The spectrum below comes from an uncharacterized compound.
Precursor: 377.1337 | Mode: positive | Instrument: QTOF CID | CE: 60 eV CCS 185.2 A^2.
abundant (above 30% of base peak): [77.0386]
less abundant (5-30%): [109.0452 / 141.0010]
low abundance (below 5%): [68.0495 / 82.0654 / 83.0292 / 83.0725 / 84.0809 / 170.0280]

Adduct [M+H]+ -> M = 377.1337 - 1.0073 = 376.1264 Da
Mass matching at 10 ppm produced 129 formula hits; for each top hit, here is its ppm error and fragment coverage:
C19H19ClF2N4 -0.6 ppm, 100%
C17H15F3N6O +1.3 ppm, 100%
C14H16F4N6O2 -1.8 ppm, 100%
C19H21FN2O3S +1.9 ppm, 100%
C11H17FN8O6 +2.4 ppm, 100%
Coverage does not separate C19H21FN2O3S from C19H19ClF2N4; the formula is C19H21FN2O3S (+1.9 ppm, RDBE 10).
Explaining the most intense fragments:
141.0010 C6H5O2S+, loss of C13H17FN2O
109.0452 C7H6F+, loss of C12H16N2O3S; fluorobenzyl
84.0809 C5H10N+, loss of C14H12FNO3S; tetrahydropyridinium (piperidine type)
82.0654 C5H8N+, loss of C14H14FNO3S
77.0386 C6H5+, loss of C13H17FN2O3S; phenyl
Substructures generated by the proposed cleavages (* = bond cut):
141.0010 *S(=O)(=O)c1ccccc1
109.0452 *Cc1cccc(F)c1
84.0809 *C1CCCN(*)C1
82.0654 *C1CCCN(*)C1
In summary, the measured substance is O=C(NCc1cccc(F)c1)C1CCCN(S(=O)(=O)c2ccccc2)C1, of composition C19H21FN2O3S.
